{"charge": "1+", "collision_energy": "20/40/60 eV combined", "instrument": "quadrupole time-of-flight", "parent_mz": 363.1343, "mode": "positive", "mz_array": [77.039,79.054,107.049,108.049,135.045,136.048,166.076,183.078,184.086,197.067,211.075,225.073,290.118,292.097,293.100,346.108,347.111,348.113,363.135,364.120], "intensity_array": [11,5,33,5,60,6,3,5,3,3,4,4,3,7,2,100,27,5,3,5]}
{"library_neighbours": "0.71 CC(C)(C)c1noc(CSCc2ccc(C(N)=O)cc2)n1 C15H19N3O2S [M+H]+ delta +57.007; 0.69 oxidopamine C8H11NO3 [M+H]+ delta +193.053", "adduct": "[M+H]+", "formula": "C21H18N2O4", "diagnostic_ions": "77.039 = phenyl", "smiles": "Cc1ccc(O)cc1C(=O)Nc1ccc(Oc2cccc(C(N)=O)c2)cc1"}
